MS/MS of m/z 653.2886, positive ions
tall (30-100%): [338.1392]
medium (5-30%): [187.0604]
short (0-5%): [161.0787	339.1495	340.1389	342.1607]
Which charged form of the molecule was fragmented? [2M+Na]+. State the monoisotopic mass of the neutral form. 315.1495. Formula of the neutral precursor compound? C16H18FN5O. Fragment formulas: 338.1392 C16H18FN5NaO+. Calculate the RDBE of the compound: 10. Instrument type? Bruker timsTOF Pro 2. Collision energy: 20/40/60 eV combined. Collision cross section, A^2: 240.7.
